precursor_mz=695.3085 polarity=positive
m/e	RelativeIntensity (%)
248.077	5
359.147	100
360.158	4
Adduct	[2M+Na]+
Neutral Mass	336.1586
Formula	C19H20N4O2
Precursor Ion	C38H40N8NaO4+
Instrument	Bruker timsTOF Pro 2
Collision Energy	40 eV
Ccs	278.3
